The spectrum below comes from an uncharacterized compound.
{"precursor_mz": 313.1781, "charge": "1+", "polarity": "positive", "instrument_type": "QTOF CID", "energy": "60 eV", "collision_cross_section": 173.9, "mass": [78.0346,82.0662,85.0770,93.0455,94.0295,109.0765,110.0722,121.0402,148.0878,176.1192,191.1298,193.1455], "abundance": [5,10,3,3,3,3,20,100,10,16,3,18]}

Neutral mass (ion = [M+H]+): 313.1781 - 1.0073 = 312.1708 Da.
Accurate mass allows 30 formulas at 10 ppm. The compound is C16H20N6O (+3.1 ppm, 10 rings plus double bonds).
So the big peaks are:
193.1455 C10H17N4+, loss of C6H4N2O
176.1192 C10H14N3+, loss of C6H7N3O
148.0878 C8H10N3+, loss of C8H11N3O
121.0402 C6H5N2O+, loss of C10H16N4
110.0722 C5H8N3+, loss of C11H13N3O
82.0662 C5H8N+, loss of C11H13N5O
78.0346 C5H4N+, loss of C11H17N5O
Rough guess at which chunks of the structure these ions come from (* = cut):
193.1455 *N1CCC(c2nnc3n2CCC3)CC1
176.1192 *CCC(CC*)c1nnc2n1CCC2
121.0402 *C(=O)Nc1cccnc1
110.0722 *c1nnc2n1CCC2
Formula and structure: C16H20N6O; O=C(Nc1cccnc1)N1CCC(c2nnc3n2CCC3)CC1
